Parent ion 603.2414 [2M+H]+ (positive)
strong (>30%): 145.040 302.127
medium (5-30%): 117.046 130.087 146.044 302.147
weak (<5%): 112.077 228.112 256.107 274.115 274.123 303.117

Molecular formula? C14H15N5O3. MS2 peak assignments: 130.087 C6H12NO2+, 112.077 C6H10NO+. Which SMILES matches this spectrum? O=C(O)C1CCCN(C(=O)c2ccc(-n3cnnn3)cc2)C1. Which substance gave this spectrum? 1-[4-(1H-1,2,3,4-tetrazol-1-yl)benzoyl]piperidine-3-carboxylic acid. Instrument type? Bruker timsTOF Pro 2. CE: stepped 20/40/60 eV. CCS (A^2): 233.0.
